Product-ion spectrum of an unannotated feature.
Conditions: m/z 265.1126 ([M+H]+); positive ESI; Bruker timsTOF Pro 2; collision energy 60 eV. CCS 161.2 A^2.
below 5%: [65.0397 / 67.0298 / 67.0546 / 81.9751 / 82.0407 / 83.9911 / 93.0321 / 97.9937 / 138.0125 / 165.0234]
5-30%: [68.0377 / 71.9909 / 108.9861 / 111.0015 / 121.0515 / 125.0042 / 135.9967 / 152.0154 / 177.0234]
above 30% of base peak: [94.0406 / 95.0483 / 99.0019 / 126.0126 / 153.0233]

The [M+H]+ assignment implies a neutral mass of 265.1126 - 1.0073 = 264.1053 Da.
The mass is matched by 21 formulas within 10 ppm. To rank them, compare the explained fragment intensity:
C12H16N4OS +3.2 ppm, 100%
C10H21N2O2PS -3.1 ppm, 92%
C11H18ClFN2O2 +4.7 ppm, 92%
Fragment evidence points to C12H16N4OS; deviation +3.2 ppm, 7 rings plus double bonds.
Given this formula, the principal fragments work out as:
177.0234 C7H5N4S+, loss of C5H12O
153.0233 C5H5N4S+, loss of C7H12O
135.9967 C5H2N3S+, loss of C7H15NO
121.0515 C5H5N4+, loss of C7H12OS
95.0483 C6H7O+, loss of C6H10N4S
67.0546 C5H7+, loss of C7H10N4OS
The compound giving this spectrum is 8-{[(3-ethoxycyclobutyl)methyl]sulfanyl}-7H-purine, C12H16N4OS, SMILES CCOC1CC(CSc2nc3ncncc3[nH]2)C1.
